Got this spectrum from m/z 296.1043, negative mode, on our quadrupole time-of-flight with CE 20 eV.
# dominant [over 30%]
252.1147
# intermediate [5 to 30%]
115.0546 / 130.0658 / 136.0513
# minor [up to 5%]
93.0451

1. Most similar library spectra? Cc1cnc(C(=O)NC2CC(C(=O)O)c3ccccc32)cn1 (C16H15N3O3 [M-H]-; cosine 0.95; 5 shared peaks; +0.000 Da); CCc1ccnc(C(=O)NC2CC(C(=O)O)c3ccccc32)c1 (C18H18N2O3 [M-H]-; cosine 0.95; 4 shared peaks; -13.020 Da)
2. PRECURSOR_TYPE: [M-H]-
3. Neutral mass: 297.1113
4. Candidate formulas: C16H15N3O3 (+0.8 ppm), C14H20NO4P (-4.8 ppm), C14H12FN7 (-7.6 ppm), C10H20ClN3O5 (+8.2 ppm), C11H21F2N3S2 (-9.8 ppm); 33 CHNOPSFCl formulas within 10 ppm
5. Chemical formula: C16H15N3O3
6. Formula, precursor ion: C16H14N3O3-
7. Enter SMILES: OC(=O)C1CC(NC(=O)c2cc(C)ncn2)c2ccccc21
